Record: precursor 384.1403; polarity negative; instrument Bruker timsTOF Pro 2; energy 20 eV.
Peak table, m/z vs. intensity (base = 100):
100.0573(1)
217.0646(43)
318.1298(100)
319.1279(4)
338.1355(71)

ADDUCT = [M+HCOO]-
NEUTRAL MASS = 339.1428
FORMULA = C13H23F2N3O3S
SMILES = N1(C(=O)NCC2CCN(S(C)(=O)=O)CC2)CCCC1C(F)F
